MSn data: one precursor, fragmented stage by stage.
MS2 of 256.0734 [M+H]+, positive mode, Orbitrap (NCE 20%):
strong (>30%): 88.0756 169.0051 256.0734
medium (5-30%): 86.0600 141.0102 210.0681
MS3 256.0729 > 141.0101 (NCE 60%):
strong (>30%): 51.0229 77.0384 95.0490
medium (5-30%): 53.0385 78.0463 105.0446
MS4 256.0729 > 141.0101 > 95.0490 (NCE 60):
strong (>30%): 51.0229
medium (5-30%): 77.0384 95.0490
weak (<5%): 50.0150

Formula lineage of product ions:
C12H15ClNO3+ -(C5H9NO2)-> C7H6ClO+
Formula: C12H14ClNO3
Smiles: O=C(O)C(c1ccc(Cl)cc1)N1CCOCC1
